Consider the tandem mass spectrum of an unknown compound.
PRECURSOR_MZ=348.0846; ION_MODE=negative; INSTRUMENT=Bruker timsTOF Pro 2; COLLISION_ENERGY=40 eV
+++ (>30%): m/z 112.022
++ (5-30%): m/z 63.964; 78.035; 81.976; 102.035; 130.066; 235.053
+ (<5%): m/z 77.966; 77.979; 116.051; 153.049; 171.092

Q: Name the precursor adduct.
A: [M-H]-
Q: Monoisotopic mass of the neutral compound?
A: 349.0919
Q: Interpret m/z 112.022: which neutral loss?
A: C11H12N2O2S
Q: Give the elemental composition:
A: C16H19N3O2S2
Q: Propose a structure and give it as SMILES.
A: Cc1nc(C(C)(C)NS(=O)(=O)Cc2cccc(C#N)c2)sc1C
